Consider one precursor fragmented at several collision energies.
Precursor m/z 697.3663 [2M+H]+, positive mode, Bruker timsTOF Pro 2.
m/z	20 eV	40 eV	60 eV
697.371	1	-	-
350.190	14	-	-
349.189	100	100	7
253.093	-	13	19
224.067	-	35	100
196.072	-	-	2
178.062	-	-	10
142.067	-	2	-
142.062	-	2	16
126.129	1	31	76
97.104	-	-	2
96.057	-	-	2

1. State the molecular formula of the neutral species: C17H24N4O4
2. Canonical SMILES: CC1CCC(N2CC(C(=O)Nc3ccn(CC(=O)O)n3)CC2=O)CC1
3. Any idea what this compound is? 2-{3-[1-(4-methylcyclohexyl)-5-oxopyrrolidine-3-amido]-1H-pyrazol-1-yl}acetic acid
